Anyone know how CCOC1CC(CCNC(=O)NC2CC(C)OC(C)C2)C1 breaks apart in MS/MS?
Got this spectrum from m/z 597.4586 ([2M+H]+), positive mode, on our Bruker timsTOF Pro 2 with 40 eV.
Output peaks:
69.071=5(C5H9+) 95.084=3(C7H11+) 98.095=7(C6H12N+) 113.096=20(C7H13O+) 124.077=9(C7H10NO+) 127.110=3(C8H15O+) 130.123=100(C7H16NO+) 141.103=16(C7H13N2O+) 144.138=47(C8H18NO+) 170.118=13(C9H16NO2+) 187.144=3(C9H19N2O2+) 253.192=72(C14H25N2O2+) 299.234=61(C16H31N2O3+)
Ion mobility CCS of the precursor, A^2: 262.1
